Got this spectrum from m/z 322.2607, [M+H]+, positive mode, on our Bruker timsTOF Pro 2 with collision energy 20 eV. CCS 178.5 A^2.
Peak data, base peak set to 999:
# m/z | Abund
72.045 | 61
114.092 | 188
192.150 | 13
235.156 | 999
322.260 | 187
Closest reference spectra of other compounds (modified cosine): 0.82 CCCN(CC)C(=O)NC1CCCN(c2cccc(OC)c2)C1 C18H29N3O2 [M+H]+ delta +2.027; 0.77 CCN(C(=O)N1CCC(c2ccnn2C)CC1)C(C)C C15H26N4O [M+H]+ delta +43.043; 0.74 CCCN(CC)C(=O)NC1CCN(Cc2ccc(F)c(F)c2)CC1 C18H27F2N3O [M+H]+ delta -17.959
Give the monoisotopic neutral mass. 321.2529
Q: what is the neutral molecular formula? C17H31N5O
Which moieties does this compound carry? urea; piperidine
Best-matching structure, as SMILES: CCN(C(=O)N1CCC(Cc2n[nH]c(C(C)C)n2)CC1)C(C)C
